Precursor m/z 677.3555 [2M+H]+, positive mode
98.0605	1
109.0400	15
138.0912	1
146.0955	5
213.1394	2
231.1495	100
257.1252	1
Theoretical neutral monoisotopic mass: 338.1743
Based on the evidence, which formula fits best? C19H22N4O2
Annotated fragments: 231.1495 C14H19N2O+, 146.0955 C10H12N+, 109.0400 C5H5N2O+
Which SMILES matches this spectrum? Cc1[nH]ncc1C(=O)N1CC(CCN2CCCC2=O)c2ccccc21
Instrument: Bruker timsTOF Pro 2
Collision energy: 60 eV
CCS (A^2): 261.5
